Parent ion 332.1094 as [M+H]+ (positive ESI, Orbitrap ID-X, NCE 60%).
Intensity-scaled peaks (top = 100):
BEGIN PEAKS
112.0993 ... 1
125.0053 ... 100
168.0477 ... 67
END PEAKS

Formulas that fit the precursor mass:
C13H21N3O3S2 (-0.9 ppm), C12H17N3O8 (+1.7 ppm), C15H16F3NO4 (-3.1 ppm); 32 CHNOPSFCl formulas within 5 ppm
What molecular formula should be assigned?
C13H21N3O3S2
What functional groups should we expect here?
amide, tertiary amine, sulfonamide, piperazine, thiophene
Structure, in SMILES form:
Cc1csc(C(=O)NCCN2CCN(S(C)(=O)=O)CC2)c1
